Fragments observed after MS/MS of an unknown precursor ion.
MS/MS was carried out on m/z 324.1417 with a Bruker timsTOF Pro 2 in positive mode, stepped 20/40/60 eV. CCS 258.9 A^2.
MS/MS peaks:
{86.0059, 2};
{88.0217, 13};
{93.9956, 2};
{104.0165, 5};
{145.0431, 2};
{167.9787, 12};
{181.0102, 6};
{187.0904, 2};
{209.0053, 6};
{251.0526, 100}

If [M+H]+ is correct, the neutral compound is 324.1417 - 1.0073 = 323.1344 Da.
Within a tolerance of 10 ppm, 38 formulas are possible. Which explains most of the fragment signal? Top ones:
C12H23ClFN5S -0.8 ppm, 93%
C10H19F2N7OS +1.4 ppm, 100%
C12H25N3O3S2 +2.1 ppm, 100%
Rather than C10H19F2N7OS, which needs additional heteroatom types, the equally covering C12H25N3O3S2 is selected (+2.1 ppm, RDBE 2).
Annotated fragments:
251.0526 C8H15N2O3S2+, loss of C4H11N
209.0053 C5H9N2O3S2+, loss of C7H17N
181.0102 C4H9N2O2S2+, loss of C8H17NO
104.0165 C3H6NOS+, loss of C9H20N2O2S
88.0217 C3H6NS+, loss of C9H20N2O3S
Identified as N-methyl-3-[methyl(propan-2-yl)sulfamoyl]-N-(propan-2-yl)-1,3-thiazolidine-4-carboxamide (C12H25N3O3S2); SMILES: N1(S(=O)(=O)N(C)C(C)C)CSCC1C(=O)N(C)C(C)C
